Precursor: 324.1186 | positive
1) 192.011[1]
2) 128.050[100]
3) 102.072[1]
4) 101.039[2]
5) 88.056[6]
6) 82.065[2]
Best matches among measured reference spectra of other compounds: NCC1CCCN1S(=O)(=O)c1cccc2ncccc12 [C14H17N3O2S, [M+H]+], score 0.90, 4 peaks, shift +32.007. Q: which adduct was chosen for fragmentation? [M+H]+. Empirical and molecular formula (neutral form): C15H18FN3O2S. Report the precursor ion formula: C15H19FN3O2S+. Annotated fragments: 128.050 C9H6N+, 88.056 C4H7FN+. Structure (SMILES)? C1(CNC)CC(F)CN1S(=O)(=O)c1cccc2ncccc12. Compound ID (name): {[(2S,4S)-4-fluoro-1-(quinoline-5-sulfonyl)pyrrolidin-2-yl]methyl}(methyl)amine. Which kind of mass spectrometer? Bruker timsTOF Pro 2. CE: 40 eV. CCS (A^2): 171.1.
